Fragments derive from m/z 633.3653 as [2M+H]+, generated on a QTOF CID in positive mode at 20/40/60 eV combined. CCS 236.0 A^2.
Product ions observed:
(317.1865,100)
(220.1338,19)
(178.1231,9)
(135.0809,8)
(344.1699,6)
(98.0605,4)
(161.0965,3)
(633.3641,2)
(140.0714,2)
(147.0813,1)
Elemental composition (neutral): C18H24N2O3. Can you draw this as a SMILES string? COc1ccc2c(c1)N(C(=O)CC1CCCC(=O)N1)CCCC2.
